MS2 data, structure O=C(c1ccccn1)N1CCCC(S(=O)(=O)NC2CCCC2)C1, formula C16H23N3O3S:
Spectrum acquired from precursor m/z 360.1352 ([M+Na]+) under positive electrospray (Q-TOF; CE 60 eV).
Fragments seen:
[78.0339, 100]  [106.0286, 19]  [106.0311, 6]  [189.1045, 5]  [110.0606, 5]  [80.0495, 4]  [132.0849, 3]
CCS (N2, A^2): 181.7
